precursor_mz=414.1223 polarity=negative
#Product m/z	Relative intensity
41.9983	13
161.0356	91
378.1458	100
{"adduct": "[M+Cl]-", "neutral_mass": "379.1532", "formula": "C21H21N3O4", "groups": "amide, methoxy, benzene ring, pyrimidine", "smiles": "COc1cccc(C2(NC(=O)CCn3c(=O)[nH]c(=O)c4ccccc43)CC2)c1", "instrument": "Orbitrap ID-X", "collision_energy": "NCE 15/20/60 merged"}
